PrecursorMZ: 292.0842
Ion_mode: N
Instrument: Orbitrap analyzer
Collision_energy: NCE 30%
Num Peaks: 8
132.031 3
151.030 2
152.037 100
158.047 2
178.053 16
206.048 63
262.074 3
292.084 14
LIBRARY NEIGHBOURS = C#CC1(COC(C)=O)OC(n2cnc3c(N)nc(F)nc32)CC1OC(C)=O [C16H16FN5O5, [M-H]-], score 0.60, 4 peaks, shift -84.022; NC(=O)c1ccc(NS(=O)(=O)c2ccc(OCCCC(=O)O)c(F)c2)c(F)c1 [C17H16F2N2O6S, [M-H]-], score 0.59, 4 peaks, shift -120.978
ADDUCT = [M-H]-
NEUTRAL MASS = 293.0924
FORMULA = C12H12FN5O3
FRAGMENTS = 178.053 C7H5FN5-; 152.037 C5H3FN5-; 132.031 C5H2N5-
RDBE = 9
SMILES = C#CC1(CO)OC(n2cnc3c(N)nc(F)nc32)CC1O
NAME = Islatravir
